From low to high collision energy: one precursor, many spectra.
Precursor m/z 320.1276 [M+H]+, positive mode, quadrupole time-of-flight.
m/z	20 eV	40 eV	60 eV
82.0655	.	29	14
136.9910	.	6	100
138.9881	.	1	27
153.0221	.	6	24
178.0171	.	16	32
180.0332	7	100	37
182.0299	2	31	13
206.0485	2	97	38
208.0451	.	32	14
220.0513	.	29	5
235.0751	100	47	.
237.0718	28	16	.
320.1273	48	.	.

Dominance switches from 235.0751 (C11H12ClN4+) to 136.9910 (C6H2ClN2+) across the collision energy range.
MS2 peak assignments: 235.0751 C11H12ClN4+, 206.0485 C10H9ClN3+, 180.0332 C8H7ClN3+, 178.0171 C8H5ClN3+, 153.0221 C7H6ClN2+, 136.9910 C6H2ClN2+, 82.0655 C5H8N+
Which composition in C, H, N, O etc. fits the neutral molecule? C15H18ClN5O
Predicted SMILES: C=CCNC(=O)CN1CCN(c2ncc(C#N)cc2Cl)CC1
